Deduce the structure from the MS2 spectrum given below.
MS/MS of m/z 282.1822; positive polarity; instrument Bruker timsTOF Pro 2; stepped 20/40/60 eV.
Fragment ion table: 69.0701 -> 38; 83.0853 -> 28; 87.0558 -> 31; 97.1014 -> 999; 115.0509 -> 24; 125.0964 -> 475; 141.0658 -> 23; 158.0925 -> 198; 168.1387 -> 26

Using [M+H]+, the arithmetic 282.1822 - 1.0073 gives 281.1749 Da for M.
Entry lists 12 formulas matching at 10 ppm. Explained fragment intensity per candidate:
C14H23N3O3 +3.5 ppm, 100%
C8H24N7O2P +7.2 ppm, 99%
C9H21F2N7O -9.4 ppm, 99%
Equal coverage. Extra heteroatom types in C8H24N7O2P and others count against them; C14H23N3O3 stands (+3.5 ppm, RDBE 5).
Assigned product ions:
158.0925 C6H12N3O2+, loss of C8H12O
125.0964 C8H13O+, loss of C6H11N3O2
97.1014 C7H13+, loss of C7H11N3O3
87.0558 C3H7N2O+, loss of C11H17NO2
69.0701 C5H9+, loss of C9H15N3O3
Substructure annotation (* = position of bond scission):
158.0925 *NC(C)c1nc(COC)no1
125.0964 *C(=O)CC1CCCCC1
97.1014 *CC1CCCCC1
69.0701 *CCCCC*
We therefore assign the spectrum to COCc1noc(C(C)NC(=O)CC2CCCCC2)n1, a compound of formula C14H23N3O3.
